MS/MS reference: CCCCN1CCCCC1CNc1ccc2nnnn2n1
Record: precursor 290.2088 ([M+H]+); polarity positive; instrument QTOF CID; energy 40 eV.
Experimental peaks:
       m/z  rel_int %
  140.1438        100
   84.0809         54
   98.0969         29
  112.1124         10
  154.1596          4
   97.0885          4
   70.0657          3
  138.1283          2
   96.0809          2
CCS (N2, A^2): 166.8
